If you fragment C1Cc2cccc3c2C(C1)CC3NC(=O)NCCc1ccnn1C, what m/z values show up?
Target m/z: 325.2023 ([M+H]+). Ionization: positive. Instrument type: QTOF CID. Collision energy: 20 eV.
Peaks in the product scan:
s [above 30% of base peak]: 325.2025, 169.1089, 157.1016, 126.1030 | m [5-30%]: 152.0821, 109.0764
